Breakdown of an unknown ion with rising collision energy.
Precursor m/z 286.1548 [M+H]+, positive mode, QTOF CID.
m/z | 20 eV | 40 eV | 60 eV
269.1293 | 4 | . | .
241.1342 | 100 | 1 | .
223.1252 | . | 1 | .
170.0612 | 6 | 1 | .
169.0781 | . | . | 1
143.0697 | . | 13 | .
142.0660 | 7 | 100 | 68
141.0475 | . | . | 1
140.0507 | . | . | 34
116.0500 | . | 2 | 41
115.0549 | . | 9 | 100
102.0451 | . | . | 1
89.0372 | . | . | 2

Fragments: 241.1342 C15H17N2O+, 142.0660 C10H8N+, 140.0507 C10H6N+
Formula: C16H19N3O2
Smiles: CCCC(NC(=O)c1nccc2c(C)cccc12)C(N)=O
